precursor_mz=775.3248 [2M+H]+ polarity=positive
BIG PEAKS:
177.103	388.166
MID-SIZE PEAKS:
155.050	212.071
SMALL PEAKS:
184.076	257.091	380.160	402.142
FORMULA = C23H21N3O3
FRAGMENTS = 388.166 C23H22N3O3+, 212.071 C13H10NO2+, 184.076 C12H10NO+, 177.103 C10H13N2O+, 155.050 C11H7O+
GROUPS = amide, lactam, benzene ring
SMILES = O=C(CNC(=O)c1ccc2ccccc2c1)Nc1cccc(N2CCCC2=O)c1
INSTRUMENT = Bruker timsTOF Pro 2
COLLISION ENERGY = 20/40/60 eV combined
CCS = 276.1
